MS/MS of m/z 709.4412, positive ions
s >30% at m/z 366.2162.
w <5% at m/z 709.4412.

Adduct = [2M+Na]+
Neutral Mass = 343.2260
Formula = C20H29N3O2
Instrument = Bruker timsTOF Pro 2
Collision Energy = 20 eV
Ccs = 273.8
